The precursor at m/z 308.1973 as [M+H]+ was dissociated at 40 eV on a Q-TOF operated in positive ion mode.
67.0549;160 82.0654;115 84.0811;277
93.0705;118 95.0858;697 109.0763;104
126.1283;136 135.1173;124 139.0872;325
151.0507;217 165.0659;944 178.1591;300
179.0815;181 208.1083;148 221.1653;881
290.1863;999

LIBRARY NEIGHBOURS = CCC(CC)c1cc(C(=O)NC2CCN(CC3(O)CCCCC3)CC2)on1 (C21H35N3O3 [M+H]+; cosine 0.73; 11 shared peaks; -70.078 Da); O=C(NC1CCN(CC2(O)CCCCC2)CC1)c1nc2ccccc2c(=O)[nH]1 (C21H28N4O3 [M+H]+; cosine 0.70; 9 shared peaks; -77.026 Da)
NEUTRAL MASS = 307.1896
CANDIDATE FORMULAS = C16H25N3O3 (+1.4 ppm), C10H26N7O2P (+4.8 ppm), C14H22FN7 (-6.7 ppm); 14 CHNOPSFCl formulas within 10 ppm
FORMULA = C16H25N3O3
FRAGMENTS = 290.1863 C16H24N3O2+; 221.1653 C13H21N2O+; 165.0659 C8H9N2O2+
NEUTRAL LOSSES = H2O (water) to 290.1863
SMILES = O=C(NC1CCN(CC2(O)CCCCC2)CC1)c1ccon1
